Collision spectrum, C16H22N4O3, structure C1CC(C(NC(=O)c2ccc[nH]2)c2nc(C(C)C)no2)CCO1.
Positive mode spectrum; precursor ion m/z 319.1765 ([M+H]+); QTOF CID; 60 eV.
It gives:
66.034 11
67.054 2
94.030 100
97.066 11
Ion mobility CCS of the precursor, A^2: 176.1
